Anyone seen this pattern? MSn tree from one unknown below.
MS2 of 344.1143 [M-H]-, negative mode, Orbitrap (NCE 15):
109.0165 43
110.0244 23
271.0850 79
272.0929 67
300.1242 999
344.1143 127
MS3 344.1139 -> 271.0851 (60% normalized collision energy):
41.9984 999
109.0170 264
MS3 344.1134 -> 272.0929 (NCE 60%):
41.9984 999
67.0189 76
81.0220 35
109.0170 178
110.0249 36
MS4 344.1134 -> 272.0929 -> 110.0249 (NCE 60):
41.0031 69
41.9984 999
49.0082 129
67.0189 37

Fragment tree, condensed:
C18H18NO6- -(C3H5O2)-> C15H13NO4-
C18H18NO6- -(C3H4O2)-> C15H14NO4- -(C10H10O2)-> C5H4NO2-
{"formula": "C18H19NO6", "smiles": "CCOc1cc2c(cc1CNC(=O)c1ccc(C(=O)O)o1)OC(C)C2", "name": "5-{[(5-ethoxy-2-methyl-2,3-dihydro-1-benzofuran-6-yl)methyl]carbamoyl}furan-2-carboxylic acid"}
